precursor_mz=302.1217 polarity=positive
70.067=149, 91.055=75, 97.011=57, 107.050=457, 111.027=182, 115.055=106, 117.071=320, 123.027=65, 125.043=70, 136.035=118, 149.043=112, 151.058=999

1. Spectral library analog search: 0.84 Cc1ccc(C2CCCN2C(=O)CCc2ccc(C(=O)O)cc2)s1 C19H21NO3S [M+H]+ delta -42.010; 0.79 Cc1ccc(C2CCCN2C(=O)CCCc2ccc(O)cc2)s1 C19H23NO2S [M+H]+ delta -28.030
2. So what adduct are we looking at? [M+H]+
3. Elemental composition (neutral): C17H19NO2S
4. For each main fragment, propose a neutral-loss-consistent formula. 151.058 C9H11S+, 149.043 C9H9S+, 136.035 C8H8S+, 125.043 C7H9S+, 111.027 C6H7S+, 107.050 C7H7O+, 91.055 C7H7+, 70.067 C4H8N+
5. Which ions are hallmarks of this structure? 91.055 = benzyl/tropylium; 70.067 = pyrrolinium (proline/pyrrolidine immonium)
6. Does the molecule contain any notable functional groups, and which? amide, phenol, benzene ring, pyrrolidine, thiophene
7. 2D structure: Cc1ccc(C2CCCN2C(=O)Cc2cccc(O)c2)s1
8. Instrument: Bruker timsTOF Pro 2
9. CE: 40 eV
10. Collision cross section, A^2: 247.1
